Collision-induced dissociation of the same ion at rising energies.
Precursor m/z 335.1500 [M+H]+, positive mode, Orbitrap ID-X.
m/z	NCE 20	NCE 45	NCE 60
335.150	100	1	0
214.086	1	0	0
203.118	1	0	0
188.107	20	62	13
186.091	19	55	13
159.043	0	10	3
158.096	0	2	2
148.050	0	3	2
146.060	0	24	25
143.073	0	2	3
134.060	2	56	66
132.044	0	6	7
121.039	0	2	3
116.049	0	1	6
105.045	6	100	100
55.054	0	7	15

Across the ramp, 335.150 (C19H19N4O2+) is the base peak at the low end and 105.045 (C6H5N2+) at the high end.
Which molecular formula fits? C19H18N4O2. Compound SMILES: CC(C)C(c1nc(-c2cccnc2)no1)N1Cc2ccccc2C1=O.
